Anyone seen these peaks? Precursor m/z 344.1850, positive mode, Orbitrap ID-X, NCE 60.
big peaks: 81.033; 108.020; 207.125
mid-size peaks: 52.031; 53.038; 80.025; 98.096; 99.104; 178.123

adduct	[M+H]+
neutral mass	343.1784
candidate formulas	C14H26N5O3P (+1.2 ppm), C20H25NO4 (-1.8 ppm), C11H24F3N7S (+3.3 ppm); 19 CHNOPSFCl formulas within 5 ppm
formula	C20H25NO4
fragments	207.125 C12H17NO2+; 178.123 C11H16NO+; 108.020 C6H4O2+; 98.096 C6H12N+; 81.033 C5H5O+; 80.025 C5H4O+; 53.038 C4H5+; 52.031 C4H4+
smiles	CCOc1ccc(OCc2ccc(C(=O)N3CCC(C)CC3)o2)cc1
